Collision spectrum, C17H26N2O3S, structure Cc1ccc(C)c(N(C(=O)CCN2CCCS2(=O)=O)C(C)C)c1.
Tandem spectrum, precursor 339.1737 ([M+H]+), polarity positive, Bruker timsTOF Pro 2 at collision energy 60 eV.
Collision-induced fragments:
strong (>30%): 105.070 [C8H9+] 107.074 122.097 [C8H12N+] 134.028 [C4H8NO2S+]
medium (5-30%): 70.066 [C4H8N+] 77.039 [C6H5+] 79.056 103.055 [C8H7+] 106.068 [C4H12NS+] 120.082 [C8H10N+] 148.076 [C9H10NO+]
weak (<5%): 68.050 [C4H6N+] 91.055 [C7H7+] 134.097 [C9H12N+] 148.113 [C10H14N+] 158.097 [C11H12N+] 176.108 [C11H14NO+]
